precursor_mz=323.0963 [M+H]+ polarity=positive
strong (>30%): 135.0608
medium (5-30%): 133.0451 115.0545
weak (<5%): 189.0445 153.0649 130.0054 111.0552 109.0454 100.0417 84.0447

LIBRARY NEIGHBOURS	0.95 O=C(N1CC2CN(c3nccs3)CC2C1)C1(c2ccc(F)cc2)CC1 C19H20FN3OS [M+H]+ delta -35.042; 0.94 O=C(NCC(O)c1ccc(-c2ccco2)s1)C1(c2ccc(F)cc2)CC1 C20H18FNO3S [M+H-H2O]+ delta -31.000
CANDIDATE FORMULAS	C16H16ClFN2O2 (+1.8 ppm), C13H22O5S2 (-5.7 ppm), C9H10F4N8O (-7.3 ppm); 70 CHNOPSFCl formulas within 10 ppm
FORMULA	C16H16ClFN2O2
FRAGMENTS	135.0608 C9H8F+; 133.0451 C9H6F+; 115.0545 C9H7+; 109.0454 C7H6F+
DIAGNOSTIC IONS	109.0454 = fluorobenzyl
SMILES	Cc1noc(Cl)c1CCC(=O)NC1CCc2cc(F)ccc21
NAME	3-(5-chloro-3-methyl-1,2-oxazol-4-yl)-N-(5-fluoro-2,3-dihydro-1H-inden-1-yl)propanamide
INSTRUMENT	Bruker timsTOF Pro 2
COLLISION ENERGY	40 eV
CCS	170.1
